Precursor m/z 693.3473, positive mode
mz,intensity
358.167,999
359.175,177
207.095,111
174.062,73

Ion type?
[2M+Na]+
Molecular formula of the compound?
C16H25N5OS
Molecular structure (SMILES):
CCc1cc(NC(=O)NC(C)c2nc(C(C)(C)C)cs2)n(C)n1
Instrument:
Bruker timsTOF Pro 2
Which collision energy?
stepped 20/40/60 eV
Collision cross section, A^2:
267.6
